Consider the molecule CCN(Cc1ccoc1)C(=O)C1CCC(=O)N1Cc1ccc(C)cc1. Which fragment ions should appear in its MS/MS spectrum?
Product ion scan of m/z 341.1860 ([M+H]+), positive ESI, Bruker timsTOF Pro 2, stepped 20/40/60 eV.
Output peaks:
	(105.0705,100%) C8H9+
	(185.0974,14%)
	(79.0551,7%) C6H7+
	(103.0552,6%) C8H7+
	(77.0395,6%) C6H5+
	(341.1873,6%) C20H25N2O3+
	(188.1081,4%) C12H14NO+
	(81.0341,4%) C5H5O+
Collision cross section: 180.8
